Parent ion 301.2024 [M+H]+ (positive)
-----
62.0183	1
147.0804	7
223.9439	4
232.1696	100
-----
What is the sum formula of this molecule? C17H24N4O. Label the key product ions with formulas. 232.1696 C15H22NO+; 147.0804 C10H11O+. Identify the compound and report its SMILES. CCCc1ccc(C(=O)NC(Cn2ccnn2)C(C)C)cc1. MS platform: Orbitrap ID-X. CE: 20% (normalized).
